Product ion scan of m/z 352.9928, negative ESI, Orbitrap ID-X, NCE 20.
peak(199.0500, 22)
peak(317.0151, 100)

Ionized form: [M+Cl]-
Which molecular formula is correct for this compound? C15H11ClN2O2S
Precursor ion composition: C15H11Cl2N2O2S-
Which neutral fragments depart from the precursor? ClH (hydrogen chloride) to 317.0151
Which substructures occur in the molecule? amide; pyridine; furan; thiophene; aryl chloride
Any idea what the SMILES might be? O=C(NCc1cncc(-c2ccoc2)c1)c1ccc(Cl)s1
